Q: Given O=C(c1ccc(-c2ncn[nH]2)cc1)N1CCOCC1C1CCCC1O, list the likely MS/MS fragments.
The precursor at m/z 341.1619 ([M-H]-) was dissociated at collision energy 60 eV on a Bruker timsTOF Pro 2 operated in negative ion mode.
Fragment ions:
(115.031, 10),(143.049, 100),(157.064, 14),(169.051, 7),(170.073, 11),(197.083, 13),(199.063, 12),(225.079, 49)
Collision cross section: 190.3
